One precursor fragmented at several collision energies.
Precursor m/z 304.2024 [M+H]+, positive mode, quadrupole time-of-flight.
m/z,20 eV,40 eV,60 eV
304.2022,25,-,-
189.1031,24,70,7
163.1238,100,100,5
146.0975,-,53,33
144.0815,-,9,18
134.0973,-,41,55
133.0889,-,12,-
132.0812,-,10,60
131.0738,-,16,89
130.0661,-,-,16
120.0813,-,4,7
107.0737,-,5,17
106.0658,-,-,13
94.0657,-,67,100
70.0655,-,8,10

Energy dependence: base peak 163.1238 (C10H15N2+) at low CE -> 94.0657 (C6H8N+) at high CE.
Question: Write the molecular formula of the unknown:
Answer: C17H25N3O2
Question: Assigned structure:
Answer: Cc1cccc(C2CCCN2C(=O)NCC2CCCOC2)n1
